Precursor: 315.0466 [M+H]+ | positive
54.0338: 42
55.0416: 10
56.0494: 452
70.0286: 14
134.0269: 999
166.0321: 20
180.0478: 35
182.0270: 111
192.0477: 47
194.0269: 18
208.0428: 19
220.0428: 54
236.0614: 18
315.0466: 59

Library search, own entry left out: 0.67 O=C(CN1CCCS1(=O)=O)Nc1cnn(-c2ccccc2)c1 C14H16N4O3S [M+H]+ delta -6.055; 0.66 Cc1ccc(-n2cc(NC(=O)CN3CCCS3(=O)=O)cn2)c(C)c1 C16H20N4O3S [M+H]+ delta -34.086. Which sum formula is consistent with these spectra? C12H14N2O4S2. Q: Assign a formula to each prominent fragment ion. 220.0428 C11H10NO2S+, 192.0477 C10H10NOS+, 182.0270 C8H8NO2S+, 180.0478 C9H10NOS+, 134.0269 C4H8NO2S+, 56.0494 C3H6N+, 54.0338 C3H4N+. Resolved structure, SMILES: COc1cccc2sc(OC3CN(S(C)(=O)=O)C3)nc12. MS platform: Orbitrap ID-X. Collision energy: NCE 20.
